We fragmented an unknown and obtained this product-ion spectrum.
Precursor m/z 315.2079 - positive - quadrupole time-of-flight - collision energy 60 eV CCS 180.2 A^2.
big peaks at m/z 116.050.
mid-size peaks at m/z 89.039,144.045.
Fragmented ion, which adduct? [M+H]+. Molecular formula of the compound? C19H26N2O2. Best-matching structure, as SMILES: COCCC1(CNC(=O)c2ccc3cc[nH]c3c2)CCCCC1. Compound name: N-{[1-(2-methoxyethyl)cyclohexyl]methyl}-1H-indole-6-carboxamide.
